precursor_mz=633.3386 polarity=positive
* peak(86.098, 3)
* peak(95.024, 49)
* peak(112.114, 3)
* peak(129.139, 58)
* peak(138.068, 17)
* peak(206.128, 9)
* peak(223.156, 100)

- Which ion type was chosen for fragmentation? [2M+H]+
- What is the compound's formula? C15H20N6O2
- Peak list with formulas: 223.156 C11H19N4O+; 129.139 C7H17N2+; 95.024 C4H3N2O+
- Please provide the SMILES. CCCC1CN(C(=O)c2cn[nH]c2)CCN1C(=O)c1cn[nH]c1
- Instrument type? Bruker timsTOF Pro 2
- Energy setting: 60 eV
- Collision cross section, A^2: 239.9
